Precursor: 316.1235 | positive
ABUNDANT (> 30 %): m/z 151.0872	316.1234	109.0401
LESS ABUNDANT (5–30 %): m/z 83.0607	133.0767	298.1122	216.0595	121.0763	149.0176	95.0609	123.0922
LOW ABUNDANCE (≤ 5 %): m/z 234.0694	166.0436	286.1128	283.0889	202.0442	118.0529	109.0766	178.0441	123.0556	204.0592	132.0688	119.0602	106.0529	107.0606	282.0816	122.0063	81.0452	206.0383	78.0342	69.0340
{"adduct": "[M+H]+", "candidate_formulas": "C15H17N5OS (+2.7 ppm), C20H14FN3 (-3.0 ppm), C12H15F2N5O3 (+6.1 ppm); 42 CHNOPSFCl formulas within 10 ppm", "formula": "C15H17N5OS", "fragments": "151.0872 C8H11N2O+; 109.0401 C5H5N2O+; 83.0607 C4H7N2+", "smiles": "c12cc(C)sc1ncnc2NC1CCOC1c1nccn1C", "instrument": "Bruker timsTOF Pro 2", "collision_energy": "20/40/60 eV combined", "ccs": "172.7"}
